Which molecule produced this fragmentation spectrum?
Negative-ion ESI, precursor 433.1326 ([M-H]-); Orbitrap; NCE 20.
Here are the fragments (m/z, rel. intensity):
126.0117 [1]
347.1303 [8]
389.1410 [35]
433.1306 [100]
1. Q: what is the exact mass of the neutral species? 434.1397
2. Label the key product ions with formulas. 389.1410 C24H22ClN2O-
3. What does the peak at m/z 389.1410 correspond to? C24H22ClN2O-
4. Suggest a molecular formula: C25H23ClN2O3
5. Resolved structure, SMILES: CC(=O)N1c2ccc(-c3ccc(C(=O)O)cc3)cc2C(Nc2ccc(Cl)cc2)CC1C
